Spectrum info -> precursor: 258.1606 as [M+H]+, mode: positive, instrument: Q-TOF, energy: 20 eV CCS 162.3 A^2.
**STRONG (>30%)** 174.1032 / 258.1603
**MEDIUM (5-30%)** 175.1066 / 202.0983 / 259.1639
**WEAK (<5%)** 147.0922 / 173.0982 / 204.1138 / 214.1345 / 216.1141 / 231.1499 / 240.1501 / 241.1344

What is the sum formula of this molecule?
C15H19N3O
RDBE:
8
Structure, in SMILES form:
Cc1cc(C)c(C#N)c(N2CCOC(C3CC3)C2)n1
